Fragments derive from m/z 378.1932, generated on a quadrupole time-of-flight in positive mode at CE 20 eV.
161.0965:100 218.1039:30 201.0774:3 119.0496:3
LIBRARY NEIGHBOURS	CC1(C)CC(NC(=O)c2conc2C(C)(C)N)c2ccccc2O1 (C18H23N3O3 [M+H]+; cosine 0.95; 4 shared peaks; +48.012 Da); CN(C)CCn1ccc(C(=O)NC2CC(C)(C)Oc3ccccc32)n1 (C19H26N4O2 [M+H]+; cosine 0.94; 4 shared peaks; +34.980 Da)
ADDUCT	[M+H]+
NEUTRAL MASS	377.1852
CANDIDATE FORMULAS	C18H32FNO2S2 (+0.2 ppm), C10H26ClF2N9O2 (-1.8 ppm), C21H23N5O2 (+2.0 ppm), C18H33ClNO3P (-7.3 ppm); 60 CHNOPSFCl formulas within 10 ppm
FORMULA	C21H23N5O2
FRAGMENTS	218.1039 C10H12N5O+; 201.0774 C10H9N4O+; 161.0965 C11H13O+
SMILES	CC1(C)CC(NC(=O)Nc2ccn(Cc3ccncc3)n2)c2ccccc2O1
